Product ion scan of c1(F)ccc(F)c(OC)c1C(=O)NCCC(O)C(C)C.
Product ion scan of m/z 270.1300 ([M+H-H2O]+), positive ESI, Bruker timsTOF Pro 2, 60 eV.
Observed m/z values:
156.003 100
128.008 87
100.013 33
171.026 15
95.030 12
113.020 10
99.005 7
108.001 6
Ion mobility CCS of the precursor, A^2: 155.1
